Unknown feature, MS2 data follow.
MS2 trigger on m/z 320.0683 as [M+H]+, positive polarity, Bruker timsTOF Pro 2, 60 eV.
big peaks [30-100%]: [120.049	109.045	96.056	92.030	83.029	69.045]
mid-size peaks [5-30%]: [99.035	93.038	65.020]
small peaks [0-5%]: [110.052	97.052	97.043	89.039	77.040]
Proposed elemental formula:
C12H12F3N3O2S
Write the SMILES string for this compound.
Cc1cc(F)ccc1S(=O)(=O)Nc1cnn(CC(F)F)c1
